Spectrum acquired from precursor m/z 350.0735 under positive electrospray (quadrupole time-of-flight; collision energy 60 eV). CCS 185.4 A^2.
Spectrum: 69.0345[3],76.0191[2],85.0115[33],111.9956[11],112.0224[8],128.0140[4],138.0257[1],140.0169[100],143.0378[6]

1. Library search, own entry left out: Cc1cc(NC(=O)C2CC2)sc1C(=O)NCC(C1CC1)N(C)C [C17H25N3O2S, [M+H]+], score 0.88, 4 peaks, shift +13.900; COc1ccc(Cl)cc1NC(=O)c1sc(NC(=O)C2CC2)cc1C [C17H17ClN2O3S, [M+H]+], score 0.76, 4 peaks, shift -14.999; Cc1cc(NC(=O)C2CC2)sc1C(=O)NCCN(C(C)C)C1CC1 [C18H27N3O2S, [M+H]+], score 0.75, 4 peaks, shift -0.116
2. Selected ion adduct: [M+H]+
3. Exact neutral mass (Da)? 349.0652
4. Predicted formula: C16H16ClN3O2S
5. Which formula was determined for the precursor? C16H17ClN3O2S+
6. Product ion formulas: 143.0378 C6H8ClN2+, 140.0169 C6H6NOS+, 112.0224 C5H6NS+, 111.9956 C5H3ClN+, 69.0345 C4H5O+
7. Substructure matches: amide, pyridine, thiophene, aryl chloride
8. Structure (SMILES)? Cc1cc(NC(=O)C2CC2)sc1C(=O)N(C)c1ccc(Cl)cn1
